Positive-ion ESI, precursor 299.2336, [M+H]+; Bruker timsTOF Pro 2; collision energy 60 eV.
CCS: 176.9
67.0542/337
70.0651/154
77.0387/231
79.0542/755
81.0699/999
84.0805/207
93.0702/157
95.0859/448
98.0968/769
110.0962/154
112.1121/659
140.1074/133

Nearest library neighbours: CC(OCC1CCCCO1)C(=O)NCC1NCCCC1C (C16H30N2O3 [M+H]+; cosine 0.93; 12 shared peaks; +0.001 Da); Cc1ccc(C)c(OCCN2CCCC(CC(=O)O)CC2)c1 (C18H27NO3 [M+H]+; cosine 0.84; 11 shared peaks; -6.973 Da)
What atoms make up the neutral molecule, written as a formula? C16H30N2O3
Major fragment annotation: 112.1121 C7H14N+; 98.0968 C6H12N+; 95.0859 C7H11+; 84.0805 C5H10N+; 81.0699 C6H9+; 79.0542 C6H7+; 77.0387 C6H5+; 67.0542 C5H7+
Ring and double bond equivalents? 3
Best-matching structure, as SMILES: CC(OCC1CCCCO1)C(=O)N1CCCC(C)C1CN
